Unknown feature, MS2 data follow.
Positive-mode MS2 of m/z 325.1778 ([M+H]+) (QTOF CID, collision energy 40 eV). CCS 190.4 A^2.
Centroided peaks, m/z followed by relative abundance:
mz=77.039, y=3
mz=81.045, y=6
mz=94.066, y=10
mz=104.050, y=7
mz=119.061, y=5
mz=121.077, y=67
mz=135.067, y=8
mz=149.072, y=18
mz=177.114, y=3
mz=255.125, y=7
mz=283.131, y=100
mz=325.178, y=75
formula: C17H20N6O
smiles: CC(C)n1ncc2cc(NC(=O)C3CCn4cncc4C3)cnc21
